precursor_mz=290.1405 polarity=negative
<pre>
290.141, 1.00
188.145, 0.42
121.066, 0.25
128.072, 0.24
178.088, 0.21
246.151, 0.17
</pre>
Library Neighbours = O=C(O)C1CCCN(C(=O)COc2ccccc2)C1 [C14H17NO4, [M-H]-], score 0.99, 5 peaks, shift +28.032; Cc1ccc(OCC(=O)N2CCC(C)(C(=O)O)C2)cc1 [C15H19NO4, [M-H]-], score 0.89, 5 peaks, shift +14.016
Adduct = [M-H]-
Candidate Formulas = C9H21N7O2S (+0.1 ppm), C16H21NO4 (+2.5 ppm), C11H19F2N5O2 (-10.0 ppm); 18 CHNOPSFCl formulas within 10 ppm
Formula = C16H21NO4
Fragments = 188.145 C13H18N-; 128.072 C6H10NO2-; 121.066 C8H9O-
Groups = carboxylic acid, amide, benzene ring, piperidine
Name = 1-[2-(3,4-dimethylphenoxy)acetyl]piperidine-3-carboxylic acid
Smiles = Cc1ccc(OCC(=O)N2CCCC(C(=O)O)C2)cc1C
Instrument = Bruker timsTOF Pro 2
Collision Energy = 20 eV
Ccs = 171.8
